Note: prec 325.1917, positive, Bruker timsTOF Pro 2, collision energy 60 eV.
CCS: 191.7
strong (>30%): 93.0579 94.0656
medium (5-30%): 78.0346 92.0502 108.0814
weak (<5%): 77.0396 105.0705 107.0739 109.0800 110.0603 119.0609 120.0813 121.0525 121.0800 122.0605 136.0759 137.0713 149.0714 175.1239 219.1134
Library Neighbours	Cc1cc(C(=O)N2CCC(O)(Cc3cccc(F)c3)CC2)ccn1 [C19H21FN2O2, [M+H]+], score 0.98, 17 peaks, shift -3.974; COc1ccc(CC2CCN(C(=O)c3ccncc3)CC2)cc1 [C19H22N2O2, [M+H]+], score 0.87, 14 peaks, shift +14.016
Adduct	[M+H]+
Neutral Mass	324.1838
Formula	C20H24N2O2
Rdbe	10
Smiles	Cc1cccc(CC2(O)CCN(C(=O)c3ccnc(C)c3)CC2)c1
